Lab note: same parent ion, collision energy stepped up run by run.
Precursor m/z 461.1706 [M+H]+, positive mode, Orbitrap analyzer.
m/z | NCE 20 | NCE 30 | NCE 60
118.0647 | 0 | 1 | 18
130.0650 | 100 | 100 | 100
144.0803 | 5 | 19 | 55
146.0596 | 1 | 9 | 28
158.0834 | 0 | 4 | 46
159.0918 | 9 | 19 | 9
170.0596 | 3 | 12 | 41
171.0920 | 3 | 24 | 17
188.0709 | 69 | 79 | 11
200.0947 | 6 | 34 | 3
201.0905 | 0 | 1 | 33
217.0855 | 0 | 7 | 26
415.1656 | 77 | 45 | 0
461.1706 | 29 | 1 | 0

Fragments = 415.1656 C25H23N2O4+, 217.0855 C13H13O3+, 201.0905 C13H13O2+, 200.0947 C12H12N2O+, 188.0709 C11H10NO2+, 171.0920 C11H11N2+, 170.0596 C11H8NO+, 159.0918 C10H11N2+
Formula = C26H24N2O6
Name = EiM07-17170
Smiles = Cc1c(OCC(=O)NC(Cc2c[nH]c3ccccc23)C(=O)O)ccc2c3c(c(=O)oc12)CCC3
